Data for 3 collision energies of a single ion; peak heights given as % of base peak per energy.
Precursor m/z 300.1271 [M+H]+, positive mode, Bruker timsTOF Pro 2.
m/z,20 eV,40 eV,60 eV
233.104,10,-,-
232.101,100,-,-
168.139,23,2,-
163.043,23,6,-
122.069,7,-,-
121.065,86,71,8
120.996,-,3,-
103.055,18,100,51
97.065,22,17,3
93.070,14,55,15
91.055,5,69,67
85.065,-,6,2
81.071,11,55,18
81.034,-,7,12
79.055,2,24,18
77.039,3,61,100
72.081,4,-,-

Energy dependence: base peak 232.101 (C10H18NO3S+) at low CE -> 77.039 (C6H5+) at high CE.
Which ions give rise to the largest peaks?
232.101 C10H18NO3S+, 163.043 C6H11O3S+, 121.065 C8H9O+, 103.055 C8H7+, 97.065 C6H9O+, 93.070 C7H9+, 91.055 C7H7+, 81.071 C6H9+
Elemental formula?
C14H21NO4S
Which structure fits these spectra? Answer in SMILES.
O=S(=O)(CC1CCCCO1)N1CCCC1c1ccco1
